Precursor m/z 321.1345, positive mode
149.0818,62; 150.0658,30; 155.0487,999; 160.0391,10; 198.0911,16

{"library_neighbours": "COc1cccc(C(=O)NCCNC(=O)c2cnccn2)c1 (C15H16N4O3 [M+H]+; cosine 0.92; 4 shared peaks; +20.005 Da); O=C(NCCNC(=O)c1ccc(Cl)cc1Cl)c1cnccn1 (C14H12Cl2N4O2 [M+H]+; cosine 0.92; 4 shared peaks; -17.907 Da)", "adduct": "[M+H]+", "candidate_formulas": "C14H21FO7 (+0.3 ppm), C18H16N4O2 (-0.3 ppm), C9H18FN8O2P (-0.7 ppm), C17H20O6 (+3.9 ppm), C15H17FN4O3 (-3.9 ppm); 27 CHNOPSFCl formulas within 5 ppm", "formula": "C18H16N4O2", "name": "N-[2-(2-naphthoylamino)ethyl]-2-pyrazinecarboxamide", "smiles": "O=C(NCCNC(=O)c1cnccn1)c1ccc2ccccc2c1", "instrument": "Orbitrap ID-X", "collision_energy": "NCE 30"}
